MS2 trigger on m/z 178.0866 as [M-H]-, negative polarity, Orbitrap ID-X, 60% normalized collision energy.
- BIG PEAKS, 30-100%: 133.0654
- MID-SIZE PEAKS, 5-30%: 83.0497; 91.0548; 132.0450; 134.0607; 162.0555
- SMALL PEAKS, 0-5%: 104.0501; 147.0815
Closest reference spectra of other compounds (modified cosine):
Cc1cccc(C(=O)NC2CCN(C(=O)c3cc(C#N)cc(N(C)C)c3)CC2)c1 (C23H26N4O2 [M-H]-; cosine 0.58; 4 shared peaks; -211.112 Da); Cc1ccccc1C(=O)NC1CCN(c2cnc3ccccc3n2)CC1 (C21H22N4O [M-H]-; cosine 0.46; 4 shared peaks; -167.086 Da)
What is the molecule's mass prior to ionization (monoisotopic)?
179.0946
Possible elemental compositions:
C5H14ClN5 (+0.6 ppm), C10H13NO2 (-4.2 ppm)
Formula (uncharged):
C10H13NO2
Give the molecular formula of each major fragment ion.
133.0654 C9H9O-, 132.0450 C8H6NO-, 91.0548 C7H7-
Going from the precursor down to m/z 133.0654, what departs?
CH3NO
Which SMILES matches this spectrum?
Cc1cc(O)c(C(C)C)cc1N=O
